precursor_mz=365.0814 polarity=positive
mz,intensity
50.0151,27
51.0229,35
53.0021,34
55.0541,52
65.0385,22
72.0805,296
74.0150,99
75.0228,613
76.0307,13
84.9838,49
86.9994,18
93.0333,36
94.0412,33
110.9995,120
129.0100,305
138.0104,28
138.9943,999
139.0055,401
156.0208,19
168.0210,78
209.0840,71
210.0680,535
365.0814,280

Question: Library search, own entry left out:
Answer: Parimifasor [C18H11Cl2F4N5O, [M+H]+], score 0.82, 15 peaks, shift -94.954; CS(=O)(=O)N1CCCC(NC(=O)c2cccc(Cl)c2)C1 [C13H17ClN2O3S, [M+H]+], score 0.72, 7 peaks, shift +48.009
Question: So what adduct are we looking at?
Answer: [M+H]+
Question: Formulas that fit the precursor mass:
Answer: C9H14ClFN10OS (-1.1 ppm), C18H18Cl2N2O2 (-1.1 ppm), C12H13ClN10S (+2.0 ppm); 71 CHNOPSFCl formulas within 5 ppm
Question: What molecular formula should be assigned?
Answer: C18H18Cl2N2O2
Question: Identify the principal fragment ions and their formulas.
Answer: 210.0680 C11H13ClNO+; 209.0840 C11H14ClN2+; 168.0210 C8H7ClNO+; 138.9943 C7H4ClO+; 110.9995 C6H4Cl+; 75.0228 C6H3+; 74.0150 C6H2+; 72.0805 C4H10N+
Question: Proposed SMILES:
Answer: c1c(Cl)cccc1C(=O)NCCCCNC(=O)c1cccc(Cl)c1
Question: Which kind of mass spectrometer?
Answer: Orbitrap ID-X, MSn scans merged into one pseudo-MS2
Question: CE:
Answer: stepped or merged NCE 20/30/40/60
